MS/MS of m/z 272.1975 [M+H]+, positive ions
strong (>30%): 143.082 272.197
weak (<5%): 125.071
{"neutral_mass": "271.1896", "formula": "C13H25N3O3", "precursor_ion": "C13H26N3O3+", "fragments": "143.082 C6H11N2O2+; 125.071 C6H9N2O+", "smiles": "CC(C)N(C(=O)CN1CCC(O)(C(N)=O)C1)C(C)C", "name": "1-{[bis(propan-2-yl)carbamoyl]methyl}-3-hydroxypyrrolidine-3-carboxamide", "instrument": "Bruker timsTOF Pro 2", "collision_energy": "20 eV"}
